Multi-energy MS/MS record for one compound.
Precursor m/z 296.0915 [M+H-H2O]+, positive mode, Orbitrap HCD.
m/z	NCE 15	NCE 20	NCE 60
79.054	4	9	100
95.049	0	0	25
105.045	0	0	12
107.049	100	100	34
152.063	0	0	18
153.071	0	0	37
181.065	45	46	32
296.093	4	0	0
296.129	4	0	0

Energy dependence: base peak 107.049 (C7H7O+) at low CE -> 79.054 (C6H7+) at high CE.
Which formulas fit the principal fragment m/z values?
107.049 C7H7O+, 95.049 C6H7O+, 79.054 C6H7+
Top-ranked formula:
C17H15NO5
Putative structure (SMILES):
O=C(NCCC(O)c1ccco1)c1cc(=O)c2ccccc2o1
